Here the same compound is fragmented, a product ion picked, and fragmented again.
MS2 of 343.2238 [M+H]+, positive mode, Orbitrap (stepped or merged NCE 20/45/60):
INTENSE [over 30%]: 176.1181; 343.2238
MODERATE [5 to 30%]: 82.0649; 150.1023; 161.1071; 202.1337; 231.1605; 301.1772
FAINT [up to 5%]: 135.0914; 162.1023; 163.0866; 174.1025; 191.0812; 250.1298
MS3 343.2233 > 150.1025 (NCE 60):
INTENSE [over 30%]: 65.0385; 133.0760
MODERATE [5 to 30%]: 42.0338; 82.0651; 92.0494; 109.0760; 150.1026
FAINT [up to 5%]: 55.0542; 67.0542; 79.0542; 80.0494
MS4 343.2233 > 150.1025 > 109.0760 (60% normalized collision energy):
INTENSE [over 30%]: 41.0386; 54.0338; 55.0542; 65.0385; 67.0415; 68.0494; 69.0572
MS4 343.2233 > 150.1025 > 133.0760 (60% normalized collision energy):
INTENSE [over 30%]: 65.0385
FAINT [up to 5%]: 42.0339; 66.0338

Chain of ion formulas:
C18H27N6O+ -(C10H15N3O)-> C8H12N3+ -(C2H3N)-> C6H9N2+
C18H27N6O+ -(C10H15N3O)-> C8H12N3+ -(H3N)-> C8H9N2+
{"formula": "C18H26N6O", "smiles": "Cc1nc2c(c(N3CCN(Cc4nc(C(C)C)no4)CC3)n1)CCC2"}
